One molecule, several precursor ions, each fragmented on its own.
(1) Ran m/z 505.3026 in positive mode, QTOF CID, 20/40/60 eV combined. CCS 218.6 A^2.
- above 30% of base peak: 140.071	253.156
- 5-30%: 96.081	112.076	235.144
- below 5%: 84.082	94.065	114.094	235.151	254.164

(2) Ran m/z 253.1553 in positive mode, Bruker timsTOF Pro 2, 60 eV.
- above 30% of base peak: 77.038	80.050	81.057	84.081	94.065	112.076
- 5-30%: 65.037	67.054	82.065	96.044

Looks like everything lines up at 252.1477 from 505.3026 as [2M+H]+; 252.1480 from 253.1553 as [M+H]+ neutral.
Q: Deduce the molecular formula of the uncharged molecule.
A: C13H20N2O3
Q: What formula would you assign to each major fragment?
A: from the [2M+H]+ precursor, 253.156 C13H21N2O3+; 235.144 C13H19N2O2+; 140.071 C7H10NO2+; 112.076 C6H10NO+; 96.081 C6H10N+
Q: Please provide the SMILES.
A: CN1CCC(C(=O)N2CC(O)(C3CC3)C2)CC1=O
